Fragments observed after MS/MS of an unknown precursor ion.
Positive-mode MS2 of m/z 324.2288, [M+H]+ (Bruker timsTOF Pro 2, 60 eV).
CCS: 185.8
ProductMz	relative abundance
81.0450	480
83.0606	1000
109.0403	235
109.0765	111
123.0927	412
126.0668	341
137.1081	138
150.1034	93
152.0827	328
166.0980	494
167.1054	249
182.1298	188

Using [M+H]+, the arithmetic 324.2288 - 1.0073 gives 323.2215 Da for M.
Even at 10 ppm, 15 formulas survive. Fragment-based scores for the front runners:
C10H29N9OS -0.2 ppm, 25%
C17H29N3O3 +2.0 ppm, 94%
C15H26FN7 -5.7 ppm, 61%
C15H28F3N3O +9.5 ppm, 31%
m/z 126.0668 cannot arise from C15H26FN7, but from C17H29N3O3 it is readily C5H8N3O+.
Scoring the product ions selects C17H29N3O3 (mass error +2.0 ppm, RDBE 5).
Interpreting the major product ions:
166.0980 C8H12N3O+, loss of C9H18O2
126.0668 C5H8N3O+, loss of C12H22O2
123.0927 C7H11N2+, loss of C10H19NO3
83.0606 C4H7N2+, loss of C13H23NO3
81.0450 C4H5N2+, loss of C13H25NO3
The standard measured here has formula C17H29N3O3 and structure COC(=O)C(C)(C)C(C)(C)NC(=O)c1cc(C(C)(C)C)nn1C.
